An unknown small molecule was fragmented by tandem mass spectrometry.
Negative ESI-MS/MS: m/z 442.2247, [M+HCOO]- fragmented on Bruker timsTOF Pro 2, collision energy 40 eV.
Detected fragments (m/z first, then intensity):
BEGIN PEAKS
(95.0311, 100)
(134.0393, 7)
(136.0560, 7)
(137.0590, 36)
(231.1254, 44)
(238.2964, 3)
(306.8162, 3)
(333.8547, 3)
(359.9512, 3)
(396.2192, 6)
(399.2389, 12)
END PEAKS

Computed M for [M+HCOO]-: 442.2247 - 44.9982 = 397.2265
Elemental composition C22H28FN5O (-3.3 ppm, RDBE 11), picked from 47 formulas within 10 ppm.
Assigned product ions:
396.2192 C22H27FN5O-, loss of formic acid from the adduct (CH2O2)
231.1254 C12H15N4O-, loss of C11H14FNO2
136.0560 C8H7FN-, loss of C15H22N4O3
134.0393 C8H5FN-, loss of C15H24N4O3
95.0311 C6H4F-, loss of C17H25N5O3
Matched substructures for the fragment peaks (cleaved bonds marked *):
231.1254 *C(=O)NC1CCN(c2cc(C)nc(C)n2)CC1
95.0311 *c1cccc(F)c1
The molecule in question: N-[1-(2,6-dimethylpyrimidin-4-yl)piperidin-4-yl]-2-(3-fluorophenyl)pyrrolidine-1-carboxamide (C22H28FN5O), SMILES Cc1cc(N2CCC(NC(=O)N3CCCC3c3cccc(F)c3)CC2)nc(C)n1.
